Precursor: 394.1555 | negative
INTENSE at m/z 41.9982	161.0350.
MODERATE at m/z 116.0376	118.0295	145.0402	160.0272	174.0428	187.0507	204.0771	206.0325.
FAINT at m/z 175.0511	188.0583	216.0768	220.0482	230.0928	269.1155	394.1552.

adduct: [M-H]-
formula: C22H22FN3O3
diagnostic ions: 41.9982 = cyanate
class: Carbonyl compounds
smiles: c1cc(C(=O)C2CCN(CCn3c(=O)[nH]c4ccccc4c3=O)CC2)ccc1F
name: Ketanserin
instrument: Orbitrap ID-X
collision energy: 60% (normalized)
